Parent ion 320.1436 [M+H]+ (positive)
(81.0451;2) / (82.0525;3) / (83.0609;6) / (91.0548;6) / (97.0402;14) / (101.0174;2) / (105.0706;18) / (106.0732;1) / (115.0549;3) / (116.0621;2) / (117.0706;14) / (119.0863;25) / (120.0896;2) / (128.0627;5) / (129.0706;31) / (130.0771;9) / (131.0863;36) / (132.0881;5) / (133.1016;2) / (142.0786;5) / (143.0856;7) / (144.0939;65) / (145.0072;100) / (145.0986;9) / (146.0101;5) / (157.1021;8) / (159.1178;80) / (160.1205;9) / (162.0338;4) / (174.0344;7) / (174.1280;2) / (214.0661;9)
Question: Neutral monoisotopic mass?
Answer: 319.1354
Question: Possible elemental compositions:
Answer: C12H24ClF2NO4 (+0.4 ppm), C8H23ClFN7OS (+1.8 ppm), C16H21N3O2S (+2.7 ppm), C12H25Cl2F2N3 (-9.5 ppm); 43 CHNOPSFCl formulas within 10 ppm
Question: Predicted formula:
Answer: C16H21N3O2S
Question: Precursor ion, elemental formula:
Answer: C16H22N3O2S+
Question: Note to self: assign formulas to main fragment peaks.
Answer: 159.1178 C12H15+, 145.0072 C4H5N2O2S+, 144.0939 C11H12+
Question: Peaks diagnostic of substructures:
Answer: 91.0548 = benzyl/tropylium
Question: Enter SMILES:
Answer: Cc1cccc(C2CCCN2S(=O)(=O)c2ccnn2C)c1C
Question: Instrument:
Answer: Bruker timsTOF Pro 2
Question: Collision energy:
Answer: 40 eV
Question: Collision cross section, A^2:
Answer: 169.0
